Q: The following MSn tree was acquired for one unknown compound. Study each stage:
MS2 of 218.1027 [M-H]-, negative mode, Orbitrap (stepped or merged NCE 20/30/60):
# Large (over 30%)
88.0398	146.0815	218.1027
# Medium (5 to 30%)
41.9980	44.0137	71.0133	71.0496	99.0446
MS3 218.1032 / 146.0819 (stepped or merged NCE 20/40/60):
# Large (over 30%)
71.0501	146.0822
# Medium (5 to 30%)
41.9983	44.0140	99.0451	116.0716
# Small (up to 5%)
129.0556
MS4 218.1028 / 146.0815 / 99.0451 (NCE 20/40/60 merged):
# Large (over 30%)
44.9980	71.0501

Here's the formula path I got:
C9H16NO5-, minus C3H4O2 gives C6H12NO3-, minus CH5NO gives C5H7O2-
{"formula": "C9H17NO5", "np_class": "Amino acids and Peptides / Small peptides", "smiles": "CC(C)(CO)C(O)C(=O)NCCC(=O)O", "name": "pantothenic acid", "reported_from": "Caenorhabditis elegans"}
